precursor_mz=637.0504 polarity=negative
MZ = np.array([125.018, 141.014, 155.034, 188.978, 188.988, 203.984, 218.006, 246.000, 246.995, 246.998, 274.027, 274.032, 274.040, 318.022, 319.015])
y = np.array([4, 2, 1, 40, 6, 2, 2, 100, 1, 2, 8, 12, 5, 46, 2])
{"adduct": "[2M-H]-", "formula": "C12H14ClNO5S", "precursor_ion": "C24H27Cl2N2O10S2-", "fragments": "318.022 C12H13ClNO5S-; 274.032 C11H13ClNO3S-; 246.000 C9H9ClNO3S-; 188.978 C7H6ClO2S-", "smiles": "Cc1c(Cl)cc(S(=O)(=O)N2CCC2CO)cc1C(=O)O", "instrument": "Bruker timsTOF Pro 2", "collision_energy": "40 eV", "ccs": "225.0"}
